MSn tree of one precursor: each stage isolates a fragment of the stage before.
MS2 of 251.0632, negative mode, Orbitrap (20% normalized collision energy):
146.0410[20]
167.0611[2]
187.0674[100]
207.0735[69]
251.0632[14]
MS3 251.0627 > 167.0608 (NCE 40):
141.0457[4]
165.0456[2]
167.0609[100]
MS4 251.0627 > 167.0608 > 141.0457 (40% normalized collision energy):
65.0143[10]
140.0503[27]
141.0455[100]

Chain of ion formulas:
C12H9F2N2O2- -(CH2F2O2)-> C11H7N2- -(C2H2)-> C9H5N2-
{"adduct": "[M-H]-", "formula": "C12H10F2N2O2", "smiles": "O=C(O)c1c(C)nn(-c2ccccc2)c1C(F)F", "name": "5-(difluoromethyl)-3-methyl-1-phenyl-1H-pyrazole-4-carboxylic acid"}
